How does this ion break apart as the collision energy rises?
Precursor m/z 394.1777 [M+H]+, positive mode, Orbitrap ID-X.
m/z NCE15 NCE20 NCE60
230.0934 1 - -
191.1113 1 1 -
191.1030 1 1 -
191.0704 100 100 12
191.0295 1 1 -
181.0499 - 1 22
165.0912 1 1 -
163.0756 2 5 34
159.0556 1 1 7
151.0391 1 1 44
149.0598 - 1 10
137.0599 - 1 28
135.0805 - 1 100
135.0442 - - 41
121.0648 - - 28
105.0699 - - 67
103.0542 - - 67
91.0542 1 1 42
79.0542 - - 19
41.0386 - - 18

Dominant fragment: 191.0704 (C11H11O3+) at low energy, 135.0805 (C9H11O+) at high energy.
- Assign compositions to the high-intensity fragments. 191.0704 C11H11O3+, 163.0756 C10H11O2+, 151.0391 C8H7O3+, 137.0599 C8H9O2+, 135.0805 C9H11O+, 135.0442 C8H7O2+, 121.0648 C8H9O+, 105.0699 C8H9+
- What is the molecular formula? C22H23N3O4
- Canonical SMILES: c1cc(OC)cc(OCC=C)c1C(=O)NC(C)c1nc(Cc2ccccc2)no1
